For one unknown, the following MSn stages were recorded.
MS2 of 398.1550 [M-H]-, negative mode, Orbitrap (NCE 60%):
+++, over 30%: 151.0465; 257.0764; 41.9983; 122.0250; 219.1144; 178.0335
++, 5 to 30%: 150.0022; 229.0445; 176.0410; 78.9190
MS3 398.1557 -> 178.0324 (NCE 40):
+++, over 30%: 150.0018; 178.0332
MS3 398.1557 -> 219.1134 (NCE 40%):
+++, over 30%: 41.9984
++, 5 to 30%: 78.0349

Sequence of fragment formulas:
C21H24N3O3S- -(C12H16N2O2)-> C9H8NOS-
{"formula": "C21H25N3O3S", "smiles": "C1(NC(=O)c2c(NC(=O)c3cccnc3)sc3c2CCCC3)CCC(O)CC1"}
